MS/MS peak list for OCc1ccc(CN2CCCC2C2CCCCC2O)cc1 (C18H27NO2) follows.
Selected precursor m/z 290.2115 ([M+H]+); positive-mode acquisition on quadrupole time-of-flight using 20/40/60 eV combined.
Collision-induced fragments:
77.039 361 C6H5+
91.054 317 C7H7+
93.070 336 C7H9+
121.065 419 C8H9O+
150.128 42 C10H16N+
152.144 46 C10H18N+
272.201 43 C18H26NO+
290.212 999 C18H28NO2+
